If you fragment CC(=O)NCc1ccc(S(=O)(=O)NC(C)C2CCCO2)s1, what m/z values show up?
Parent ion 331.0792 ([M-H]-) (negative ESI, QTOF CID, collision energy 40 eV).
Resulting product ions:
154.0334	100
178.0543	36
260.0422	29
112.0225	23
331.0803	14
120.0449	8
152.0189	7
233.0068	7
110.0059	4
96.9990	4
112.0764	4
82.0660	3
CCS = 179.7
